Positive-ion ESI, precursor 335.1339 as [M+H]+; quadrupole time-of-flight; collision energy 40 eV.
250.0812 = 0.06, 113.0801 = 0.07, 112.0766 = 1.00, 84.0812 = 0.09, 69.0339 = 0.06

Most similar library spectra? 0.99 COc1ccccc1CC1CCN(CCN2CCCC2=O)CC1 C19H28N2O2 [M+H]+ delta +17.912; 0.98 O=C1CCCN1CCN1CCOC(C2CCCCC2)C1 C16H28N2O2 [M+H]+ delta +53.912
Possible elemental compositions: C10H18F4N4O4 (+0.6 ppm), C16H19FN4OS (+0.8 ppm), C18H17F3N2O (-8.0 ppm); 63 CHNOPSFCl formulas within 10 ppm
Proposed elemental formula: C16H19FN4OS
Can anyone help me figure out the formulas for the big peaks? 112.0766 C6H10NO+, 84.0812 C5H10N+, 69.0339 C4H5O+
Putative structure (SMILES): CN(CCN1CCCC1=O)c1nnc(Cc2ccc(F)cc2)s1
